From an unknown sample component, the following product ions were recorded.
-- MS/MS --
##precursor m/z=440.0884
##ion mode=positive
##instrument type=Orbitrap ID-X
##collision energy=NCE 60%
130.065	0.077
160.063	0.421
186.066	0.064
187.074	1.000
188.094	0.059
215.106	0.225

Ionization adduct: [M+H]+
Monoisotopic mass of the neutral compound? 439.0814
Fragmentation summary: 186.066 C10H8N3O+
Which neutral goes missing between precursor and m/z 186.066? C9H9F3O3S
Which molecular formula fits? C19H16F3N3O4S
Structure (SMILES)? CCOc1ccc(-c2cccc(NS(=O)(=O)c3ccc(OC(F)(F)F)cc3)c2)nn1
